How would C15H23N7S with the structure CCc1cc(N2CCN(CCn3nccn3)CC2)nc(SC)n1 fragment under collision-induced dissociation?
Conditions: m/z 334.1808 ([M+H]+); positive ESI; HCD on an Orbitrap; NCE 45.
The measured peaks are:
dominant (>30%): 222.106 [C11H16N3S+]	196.090 [C9H14N3S+] | intermediate (5-30%): 334.181 [C15H24N7S+]	150.102 [C8H12N3+]	139.097 [C6H11N4+]	70.065 [C4H8N+] | minor (<5%): 176.118 [C10H14N3+]
